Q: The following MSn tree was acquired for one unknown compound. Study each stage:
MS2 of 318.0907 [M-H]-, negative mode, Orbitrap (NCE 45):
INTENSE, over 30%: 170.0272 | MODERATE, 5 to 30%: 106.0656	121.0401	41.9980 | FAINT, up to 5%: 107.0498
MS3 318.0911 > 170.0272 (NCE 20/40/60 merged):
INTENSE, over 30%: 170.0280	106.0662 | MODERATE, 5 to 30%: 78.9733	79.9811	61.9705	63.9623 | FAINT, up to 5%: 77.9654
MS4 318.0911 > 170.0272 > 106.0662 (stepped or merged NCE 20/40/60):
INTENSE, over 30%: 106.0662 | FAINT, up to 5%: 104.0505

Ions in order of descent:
C15H16N3O3S- -(C8H8N2O)-> C7H8NO2S-
FORMULA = C15H17N3O3S
NAME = N-(2-{[(4-methylphenyl)sulfonyl]amino}ethyl)-2-pyridinecarboxamide
SMILES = Cc1ccc(S(=O)(=O)NCCNC(=O)c2ccccn2)cc1
